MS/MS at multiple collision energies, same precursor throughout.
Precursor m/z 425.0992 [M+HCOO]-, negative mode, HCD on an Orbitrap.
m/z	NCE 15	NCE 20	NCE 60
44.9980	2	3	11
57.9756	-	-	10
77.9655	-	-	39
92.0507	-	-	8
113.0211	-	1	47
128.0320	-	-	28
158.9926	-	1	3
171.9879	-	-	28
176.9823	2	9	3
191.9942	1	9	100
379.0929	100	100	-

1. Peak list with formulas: 379.0929 C18H17F2N2O3S-, 171.9879 C6H3FNO2S-, 113.0211 C6H3F2-, 77.9655 NO2S-
2. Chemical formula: C18H18F2N2O3S
3. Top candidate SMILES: O=C(Nc1ccccc1)C1CCN(S(=O)(=O)c2cccc(F)c2F)CC1
